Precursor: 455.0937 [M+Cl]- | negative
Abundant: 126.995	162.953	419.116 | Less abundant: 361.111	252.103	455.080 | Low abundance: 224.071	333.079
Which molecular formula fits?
C24H21ClN2O3
Structural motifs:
amide; benzene ring; aryl chloride
SMILES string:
O=C(COc1ccc(Cl)cc1)Nc1ccc2c(c1)N(C(=O)c1ccccc1)CCC2
Which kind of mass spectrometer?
Orbitrap ID-X, MSn scans merged into one pseudo-MS2
Which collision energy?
stepped or merged NCE 15/20/40/60
